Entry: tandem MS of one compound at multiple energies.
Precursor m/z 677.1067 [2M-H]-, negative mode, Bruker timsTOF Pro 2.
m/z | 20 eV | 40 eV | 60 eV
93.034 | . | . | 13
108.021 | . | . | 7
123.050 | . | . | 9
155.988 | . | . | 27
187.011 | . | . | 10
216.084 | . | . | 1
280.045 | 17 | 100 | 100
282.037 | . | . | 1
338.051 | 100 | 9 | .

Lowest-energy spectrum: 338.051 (C15H13FNO5S-) on top. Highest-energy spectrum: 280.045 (C13H11FNO3S-) on top.
Which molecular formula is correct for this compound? C15H14FNO5S
Please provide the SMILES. O=S(=O)(Nc1cc(C)ccc1F)c1ccc(OCC(=O)O)cc1
